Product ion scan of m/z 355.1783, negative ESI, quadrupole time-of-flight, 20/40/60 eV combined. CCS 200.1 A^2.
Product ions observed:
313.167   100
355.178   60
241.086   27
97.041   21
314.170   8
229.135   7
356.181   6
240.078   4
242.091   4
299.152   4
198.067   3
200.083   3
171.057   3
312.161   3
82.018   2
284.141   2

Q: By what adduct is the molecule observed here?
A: [M-H]-
Q: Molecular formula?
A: C19H24N4O3
Q: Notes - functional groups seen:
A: amide; lactam; aniline nitrogen; benzene ring
Q: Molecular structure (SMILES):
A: CCCCC(Nc1ccc2c(c1)NC(=O)CC2)C(=O)Nc1cc(C)on1
